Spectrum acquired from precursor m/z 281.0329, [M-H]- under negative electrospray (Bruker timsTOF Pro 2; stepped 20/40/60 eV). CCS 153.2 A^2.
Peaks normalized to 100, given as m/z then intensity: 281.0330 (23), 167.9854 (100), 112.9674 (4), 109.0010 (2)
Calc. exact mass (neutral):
282.0398
Formula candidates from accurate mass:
C8H9F3N4O2S (+1.2 ppm), C11H11FN4S2 (-2.6 ppm), C12H17Cl2FS (-3.6 ppm); 51 CHNOPSFCl formulas within 10 ppm
Suggest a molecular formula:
C8H9F3N4O2S
Top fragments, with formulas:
167.9854 C3HF3N3S-
Mass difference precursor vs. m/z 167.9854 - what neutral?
C5H7NO2
Best-matching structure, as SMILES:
O=C(Nc1nnc(C(F)(F)F)s1)NC1CC(O)C1
